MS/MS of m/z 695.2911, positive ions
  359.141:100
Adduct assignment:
[2M+Na]+
Neutral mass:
336.1508
Give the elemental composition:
C17H24N2O3S
Which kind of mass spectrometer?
Bruker timsTOF Pro 2
Collision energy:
20 eV
CCS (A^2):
256.2
